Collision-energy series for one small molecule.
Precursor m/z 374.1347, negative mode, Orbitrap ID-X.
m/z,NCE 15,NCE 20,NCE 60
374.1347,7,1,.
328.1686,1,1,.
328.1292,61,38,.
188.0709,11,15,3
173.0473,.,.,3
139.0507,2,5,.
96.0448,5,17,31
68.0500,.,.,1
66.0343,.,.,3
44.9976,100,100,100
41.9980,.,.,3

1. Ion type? [M+HCOO]-
2. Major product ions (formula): 328.1292 C17H18N3O4-, 188.0709 C11H10NO2-, 96.0448 C5H6NO-
3. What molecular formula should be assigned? C17H19N3O4
4. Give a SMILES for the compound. COc1cccc(N2CC(NC(=O)NCc3ccco3)CC2=O)c1
